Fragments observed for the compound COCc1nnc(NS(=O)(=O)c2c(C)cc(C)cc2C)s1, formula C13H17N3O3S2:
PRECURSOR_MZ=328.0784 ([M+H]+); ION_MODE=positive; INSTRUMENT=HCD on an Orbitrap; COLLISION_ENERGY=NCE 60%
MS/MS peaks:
>30%:
91.0538; 119.0851 [C9H11+]
5-30%:
117.0695 [C9H9+]
<5%:
79.0539; 93.0695; 103.0538 [C8H7+]; 104.0617 [C8H8+]; 137.0957; 147.0913
